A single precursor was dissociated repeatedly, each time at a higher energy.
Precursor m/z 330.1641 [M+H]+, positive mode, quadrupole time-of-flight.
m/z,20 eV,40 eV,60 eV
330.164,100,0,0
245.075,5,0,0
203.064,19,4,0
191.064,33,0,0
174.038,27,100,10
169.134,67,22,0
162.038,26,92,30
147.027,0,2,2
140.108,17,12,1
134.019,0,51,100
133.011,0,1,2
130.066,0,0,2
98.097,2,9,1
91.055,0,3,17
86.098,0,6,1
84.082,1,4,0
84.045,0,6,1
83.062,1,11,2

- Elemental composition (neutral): C18H23N3OS
- Deduced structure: O=C(CCNCc1nc(-c2ccccc2)cs1)NC1CCCC1
